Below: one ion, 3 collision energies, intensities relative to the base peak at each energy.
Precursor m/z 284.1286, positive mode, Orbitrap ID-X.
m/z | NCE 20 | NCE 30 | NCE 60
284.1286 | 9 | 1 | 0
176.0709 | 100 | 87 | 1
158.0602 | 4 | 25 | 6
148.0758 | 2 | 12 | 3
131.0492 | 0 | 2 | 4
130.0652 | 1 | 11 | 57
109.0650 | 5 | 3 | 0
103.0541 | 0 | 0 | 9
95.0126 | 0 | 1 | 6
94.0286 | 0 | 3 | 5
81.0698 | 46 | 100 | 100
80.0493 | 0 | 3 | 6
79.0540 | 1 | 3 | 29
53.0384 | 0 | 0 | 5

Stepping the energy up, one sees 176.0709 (C10H10NO2+) lose its lead to 81.0698 (C6H9+).
Adduct: [M+H-H2O]+
Dominant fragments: 176.0709 C10H10NO2+, 158.0602 C10H8NO+, 148.0758 C9H10NO+, 130.0652 C9H8N+, 81.0698 C6H9+, 79.0540 C6H7+
Which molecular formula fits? C17H19NO4
Candidate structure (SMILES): O=C(NCC(O)c1ccc(-c2ccco2)o1)C1CC=CCC1
